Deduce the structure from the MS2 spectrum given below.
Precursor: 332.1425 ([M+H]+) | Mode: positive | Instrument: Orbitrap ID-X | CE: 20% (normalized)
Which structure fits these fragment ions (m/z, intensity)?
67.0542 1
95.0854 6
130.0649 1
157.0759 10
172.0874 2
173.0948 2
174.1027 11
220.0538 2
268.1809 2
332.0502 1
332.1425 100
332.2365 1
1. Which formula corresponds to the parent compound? C17H21N3O2S
2. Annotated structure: O=S(=O)(CC1CC2(CC2)C1)NCc1ccccc1-n1ccnc1
